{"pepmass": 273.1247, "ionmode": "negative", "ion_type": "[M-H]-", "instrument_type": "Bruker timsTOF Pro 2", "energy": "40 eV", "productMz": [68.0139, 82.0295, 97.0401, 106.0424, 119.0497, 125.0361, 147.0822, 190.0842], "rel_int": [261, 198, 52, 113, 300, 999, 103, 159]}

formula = C15H18N2O3
rdbe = 8
smiles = CC(CCc1ccc(O)cc1)NC(=O)Cc1ccon1
